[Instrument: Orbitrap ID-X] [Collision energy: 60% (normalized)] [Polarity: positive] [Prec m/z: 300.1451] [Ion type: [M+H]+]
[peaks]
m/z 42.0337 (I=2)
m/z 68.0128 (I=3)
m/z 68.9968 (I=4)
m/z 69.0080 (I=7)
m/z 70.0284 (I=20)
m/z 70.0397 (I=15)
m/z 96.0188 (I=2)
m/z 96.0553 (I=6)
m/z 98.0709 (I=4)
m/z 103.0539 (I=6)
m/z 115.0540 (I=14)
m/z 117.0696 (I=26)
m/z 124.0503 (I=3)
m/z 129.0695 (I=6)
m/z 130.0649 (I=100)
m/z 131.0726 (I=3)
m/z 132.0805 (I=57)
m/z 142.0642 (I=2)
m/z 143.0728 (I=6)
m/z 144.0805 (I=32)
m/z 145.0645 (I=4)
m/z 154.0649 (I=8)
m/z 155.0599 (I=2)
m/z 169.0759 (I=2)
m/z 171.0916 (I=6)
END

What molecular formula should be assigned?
C15H17N5O2
Deduced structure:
CCn1nncc1C(=O)N1Cc2ccccc2CC1C(N)=O
